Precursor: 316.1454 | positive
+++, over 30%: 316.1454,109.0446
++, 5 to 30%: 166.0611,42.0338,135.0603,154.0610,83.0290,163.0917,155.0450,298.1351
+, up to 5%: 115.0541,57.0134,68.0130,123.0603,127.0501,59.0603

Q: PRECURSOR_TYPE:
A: [M+H]+
Q: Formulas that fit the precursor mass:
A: C10H26N3O4PS (-0.1 ppm), C17H18FN3O2 (-0.6 ppm), C12H21F4N3S (-3.5 ppm), C11H24Cl2FN5 (-3.7 ppm); 19 CHNOPSFCl formulas within 5 ppm
Q: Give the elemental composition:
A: C17H18FN3O2
Q: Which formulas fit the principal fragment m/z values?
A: 166.0611 C7H8N3O2+, 109.0446 C7H6F+, 42.0338 C2H4N+
Q: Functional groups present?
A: amide; methoxy; benzene ring; pyrrolidine; pyrimidine; aryl fluoride
Q: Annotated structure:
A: n1cnc(OC)cc1C(=O)N1CCCC1Cc1ccc(F)cc1
Q: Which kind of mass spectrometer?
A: Orbitrap ID-X, MSn scans merged into one pseudo-MS2
Q: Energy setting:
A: merged NCE 15/20/30/40/60
